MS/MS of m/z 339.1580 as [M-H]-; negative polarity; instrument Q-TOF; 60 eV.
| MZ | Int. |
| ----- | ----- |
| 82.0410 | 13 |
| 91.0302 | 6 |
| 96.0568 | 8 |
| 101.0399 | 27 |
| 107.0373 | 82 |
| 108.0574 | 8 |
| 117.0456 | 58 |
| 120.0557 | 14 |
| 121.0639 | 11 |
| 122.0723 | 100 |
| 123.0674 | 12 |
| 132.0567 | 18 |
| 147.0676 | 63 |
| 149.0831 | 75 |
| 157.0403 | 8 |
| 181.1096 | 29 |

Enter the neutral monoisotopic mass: 340.1648. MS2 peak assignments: 149.0831 C7H9N4-; 147.0676 C7H7N4-; 122.0723 C6H8N3-; 117.0456 C7H5N2-; 107.0373 C4H3N4-. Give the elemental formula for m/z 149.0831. C7H9N4-. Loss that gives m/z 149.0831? C10H10N2O2. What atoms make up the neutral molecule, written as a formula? C17H20N6O2. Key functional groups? amide, methoxy, benzene ring, pyrrolidine, pyrazole. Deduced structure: n1c(C)n[nH]c1C1CC(OC)CN1C(=O)Cn1cc2ccccc2n1. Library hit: 2-(2H-indazol-2-yl)-1-[(2S,4R)-4-methoxy-2-(3-methyl-1H-1,2,4-triazol-5-yl)pyrrolidin-1-yl]ethan-1-one.
